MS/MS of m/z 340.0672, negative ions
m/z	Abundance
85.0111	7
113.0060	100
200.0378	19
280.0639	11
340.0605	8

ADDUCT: [M-H]-
FORMULA: C15H19NO4S2
FRAGMENTS: 200.0378 C8H10NO3S-; 113.0060 C5H5OS-; 85.0111 C4H5S-
SMILES: S(=O)(=O)(NCCSCc1ccco1)c1ccc(OCC)cc1
INSTRUMENT: Orbitrap ID-X
COLLISION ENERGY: NCE 30%
